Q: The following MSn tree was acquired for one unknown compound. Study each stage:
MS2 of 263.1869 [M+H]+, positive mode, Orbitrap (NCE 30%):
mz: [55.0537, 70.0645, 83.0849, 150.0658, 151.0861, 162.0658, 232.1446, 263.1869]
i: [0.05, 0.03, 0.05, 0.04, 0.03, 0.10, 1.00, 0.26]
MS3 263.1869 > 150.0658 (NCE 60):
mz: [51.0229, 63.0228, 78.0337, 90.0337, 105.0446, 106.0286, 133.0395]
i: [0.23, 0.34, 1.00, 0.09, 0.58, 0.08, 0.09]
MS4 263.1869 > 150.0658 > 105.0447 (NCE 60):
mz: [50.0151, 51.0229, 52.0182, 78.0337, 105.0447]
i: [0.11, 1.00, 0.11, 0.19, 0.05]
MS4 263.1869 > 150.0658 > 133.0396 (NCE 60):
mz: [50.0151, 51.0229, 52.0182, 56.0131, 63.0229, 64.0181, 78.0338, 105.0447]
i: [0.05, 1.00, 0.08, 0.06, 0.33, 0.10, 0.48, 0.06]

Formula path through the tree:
C14H23N4O+ -(C7H15N)-> C7H8N3O+ -(CH3NO)-> C6H5N2+
C14H23N4O+ -(C7H15N)-> C7H8N3O+ -(H3N)-> C7H5N2O+
{"formula": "C14H22N4O", "smiles": "CNC(=O)Nc1cnc(N2CCCCC2C)c(C)c1"}
